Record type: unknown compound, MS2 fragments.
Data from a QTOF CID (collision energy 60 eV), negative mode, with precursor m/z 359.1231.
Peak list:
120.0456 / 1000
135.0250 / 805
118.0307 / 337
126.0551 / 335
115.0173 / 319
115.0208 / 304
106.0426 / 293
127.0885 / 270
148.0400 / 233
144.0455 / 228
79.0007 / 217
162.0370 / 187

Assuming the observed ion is [M-H]-, M is 359.1231 + 1.0073 = 360.1304 Da.
97 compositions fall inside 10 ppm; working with C16H19F3N2O4 (+1.9 ppm; RDBE 7).
Fragments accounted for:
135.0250 C8H4FO-, loss of C8H14F2N2O3
127.0885 C6H11N2O-, loss of C10H7F3O3
126.0551 C6H8NO2-, loss of C10H10F3NO2
120.0456 C7H6NO-, loss of C9H12F3NO3
106.0426 C7H6O-, loss of C9H12F3N2O3
Fragments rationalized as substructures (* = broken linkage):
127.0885 *NC(=O)CN1CCCC1*
126.0551 *CN1CCCC1C(=O)O
120.0456 *NCc1cccc(O*)c1
Solution: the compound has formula C16H19F3N2O4 and SMILES C(=O)(O)C1CCCN1CC(=O)NCc1cccc(OCC(F)(F)F)c1.
